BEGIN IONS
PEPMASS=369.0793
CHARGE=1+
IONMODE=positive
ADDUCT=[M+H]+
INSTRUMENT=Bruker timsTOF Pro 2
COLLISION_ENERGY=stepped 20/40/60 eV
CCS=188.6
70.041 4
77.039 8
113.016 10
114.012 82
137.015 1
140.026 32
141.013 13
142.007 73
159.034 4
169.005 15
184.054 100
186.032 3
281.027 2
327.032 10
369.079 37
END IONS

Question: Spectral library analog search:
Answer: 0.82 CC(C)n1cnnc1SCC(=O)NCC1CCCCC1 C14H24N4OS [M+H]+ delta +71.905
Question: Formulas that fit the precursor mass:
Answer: C10H21ClO12 (-0.4 ppm), C15H19F3O3S2 (-2.0 ppm), C15H17ClN4O3S (+2.8 ppm), C11H13N8O5P (-7.1 ppm), C14H14F2N6S2 (+8.4 ppm); 166 CHNOPSFCl formulas within 10 ppm
Question: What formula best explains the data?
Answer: C15H17ClN4O3S
Question: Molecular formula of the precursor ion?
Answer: C15H18ClN4O3S+
Question: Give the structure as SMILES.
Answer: CC(C)n1cnnc1SCC(=O)NC(C(=O)O)c1ccc(Cl)cc1
